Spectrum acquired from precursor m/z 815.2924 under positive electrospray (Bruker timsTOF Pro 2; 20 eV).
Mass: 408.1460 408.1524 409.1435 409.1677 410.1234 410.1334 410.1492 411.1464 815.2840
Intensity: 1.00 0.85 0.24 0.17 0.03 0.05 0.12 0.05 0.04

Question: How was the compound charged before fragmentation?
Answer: [2M+H]+
Question: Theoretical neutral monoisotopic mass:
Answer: 407.1416
Question: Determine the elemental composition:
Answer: C21H21N5O2S
Question: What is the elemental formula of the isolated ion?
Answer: C42H43N10O4S2+
